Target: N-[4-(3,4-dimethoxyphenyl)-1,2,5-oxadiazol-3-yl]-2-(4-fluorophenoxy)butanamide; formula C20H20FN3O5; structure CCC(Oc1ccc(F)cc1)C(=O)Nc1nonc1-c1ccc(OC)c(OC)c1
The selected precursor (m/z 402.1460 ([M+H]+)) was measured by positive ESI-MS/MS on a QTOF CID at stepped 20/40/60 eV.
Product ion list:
- major, over 30%: 125.0403 153.0717 163.0630 165.0558 191.1072 245.0923 261.1241 262.1222
- moderate, 5 to 30%: 111.0244 148.0396 160.0890 178.0515 180.0661 205.0644 222.0875 402.1464
